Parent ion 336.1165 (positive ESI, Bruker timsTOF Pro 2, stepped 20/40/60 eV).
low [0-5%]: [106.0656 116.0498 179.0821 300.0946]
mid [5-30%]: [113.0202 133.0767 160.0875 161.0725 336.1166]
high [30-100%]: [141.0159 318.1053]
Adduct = [M+H]+
Neutral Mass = 335.1081
Formula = C16H15F2N3O3
Precursor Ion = C16H16F2N3O3+
Fragments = 318.1053 C16H14F2N3O2+, 141.0159 C7H3F2O+, 113.0202 C6H3F2+, 106.0656 C7H8N+
Neutral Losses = H2O (water) to 318.1053
Rdbe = 10
Groups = carboxylic acid; amide; benzene ring; piperidine; pyrazole; aryl fluoride
Smiles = O=C(O)c1cn[nH]c1C1CCCCN1C(=O)c1cccc(F)c1F
Name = 5-[1-(2,3-difluorobenzoyl)piperidin-2-yl]-1H-pyrazole-4-carboxylic acid
